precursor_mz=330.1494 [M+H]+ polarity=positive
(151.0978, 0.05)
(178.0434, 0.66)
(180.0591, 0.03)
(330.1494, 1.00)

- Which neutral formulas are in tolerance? C15H19N7S (-0.4 ppm), C14H20F5NO2 (+2.1 ppm), C13H26Cl2FN3O (-4.8 ppm); 25 CHNOPSFCl formulas within 5 ppm
- Molecular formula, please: C15H19N7S
- Annotate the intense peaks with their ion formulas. 178.0434 C8H8N3S+; 151.0978 C7H11N4+
- Detected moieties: tertiary amine; piperidine; pyrazole; thiazole
- SMILES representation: Cn1ccc(-c2nc(CN3CCC(c4ncn[nH]4)CC3)cs2)n1
- Which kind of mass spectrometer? Orbitrap ID-X
- Which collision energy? NCE 20
